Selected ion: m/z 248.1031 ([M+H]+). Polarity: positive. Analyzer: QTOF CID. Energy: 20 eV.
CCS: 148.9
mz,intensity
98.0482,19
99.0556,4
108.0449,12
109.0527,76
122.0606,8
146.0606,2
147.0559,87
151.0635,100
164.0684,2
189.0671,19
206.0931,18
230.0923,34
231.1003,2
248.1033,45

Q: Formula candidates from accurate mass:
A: C12H13N3O3 (+0.5 ppm), C7H16F3N3OS (-3.2 ppm), C9H14FN3O4 (-4.1 ppm), C12H16ClF2N (+7.6 ppm), C10H10FN7 (-9.5 ppm); 13 CHNOPSFCl formulas within 10 ppm
Q: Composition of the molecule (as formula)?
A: C12H13N3O3
Q: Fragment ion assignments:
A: 230.0923 C12H12N3O2+; 189.0671 C10H9N2O2+; 151.0635 C8H9NO2+; 147.0559 C8H7N2O+; 109.0527 C6H7NO+
Q: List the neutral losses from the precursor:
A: H2O (water) to 230.0923
Q: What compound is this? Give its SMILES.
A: CC(=O)Nc1ccc(OCc2nnc(C)o2)cc1
Q: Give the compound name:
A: N-{4-[(5-methyl-1,3,4-oxadiazol-2-yl)methoxy]phenyl}acetamide
